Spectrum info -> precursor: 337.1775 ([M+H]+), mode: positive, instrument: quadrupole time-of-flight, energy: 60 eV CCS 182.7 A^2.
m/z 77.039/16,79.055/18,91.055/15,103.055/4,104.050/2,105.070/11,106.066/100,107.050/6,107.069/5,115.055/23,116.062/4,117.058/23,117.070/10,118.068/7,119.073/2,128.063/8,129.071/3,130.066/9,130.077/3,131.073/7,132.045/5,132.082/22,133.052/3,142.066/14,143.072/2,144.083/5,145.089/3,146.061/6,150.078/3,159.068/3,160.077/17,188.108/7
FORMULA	C18H20N6O
PRECURSOR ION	C18H21N6O+
DIAGNOSTIC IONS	91.055 = benzyl/tropylium, 77.039 = phenyl
SMILES	O=C(Nc1cccc(CNc2ncnc3c2cnn3C)c1)C1CCC1
